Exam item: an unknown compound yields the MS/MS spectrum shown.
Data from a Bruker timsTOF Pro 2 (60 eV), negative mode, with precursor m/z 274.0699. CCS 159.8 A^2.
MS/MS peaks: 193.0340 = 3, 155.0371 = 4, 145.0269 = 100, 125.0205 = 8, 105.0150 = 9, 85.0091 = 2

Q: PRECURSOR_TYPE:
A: [M-H]-
Q: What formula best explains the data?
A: C12H12F3NO3
Q: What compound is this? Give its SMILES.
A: CC(C(=O)O)N(C)C(=O)c1ccc(C(F)(F)F)cc1
Q: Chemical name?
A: 2-{N-methyl-1-[4-(trifluoromethyl)phenyl]formamido}propanoic acid
